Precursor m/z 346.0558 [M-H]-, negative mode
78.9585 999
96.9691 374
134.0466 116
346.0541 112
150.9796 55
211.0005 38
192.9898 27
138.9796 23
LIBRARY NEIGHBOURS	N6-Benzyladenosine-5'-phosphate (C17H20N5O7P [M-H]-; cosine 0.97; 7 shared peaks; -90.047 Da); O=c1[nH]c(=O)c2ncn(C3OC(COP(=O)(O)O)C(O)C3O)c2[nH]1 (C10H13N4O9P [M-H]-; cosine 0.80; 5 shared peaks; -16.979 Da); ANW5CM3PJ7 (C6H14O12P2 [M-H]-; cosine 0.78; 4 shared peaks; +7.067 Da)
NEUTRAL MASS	347.0631
CANDIDATE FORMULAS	C10H14N5O7P (0.0 ppm), C11H14ClN5O6 (-0.5 ppm), C10H22NO6PS2 (+1.3 ppm); 50 CHNOPSFCl formulas within 5 ppm
FORMULA	C10H14N5O7P
FRAGMENTS	134.0466 C5H4N5-; 96.9691 H2O4P-; 78.9585 O3P-
CLASS	Nucleosides, nucleotides, and analogues > Purine nucleotides > Purine ribonucleotides
NP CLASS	Carbohydrates > Nucleosides
SMILES	Nc1ncnc2c1ncn2C1OC(COP(=O)(O)O)C(O)C1O
NAME	5'-adenylic acid
INSTRUMENT	Orbitrap ID-X
COLLISION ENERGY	30% (normalized)
